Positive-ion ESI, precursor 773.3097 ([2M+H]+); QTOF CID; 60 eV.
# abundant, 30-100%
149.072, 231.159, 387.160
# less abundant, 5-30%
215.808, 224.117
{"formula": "C20H23ClN4O2", "smiles": "c1cc(Cl)ccc1C(=O)N1CCCN(C(=O)c2[nH]nc3c2CCCC3)CC1"}
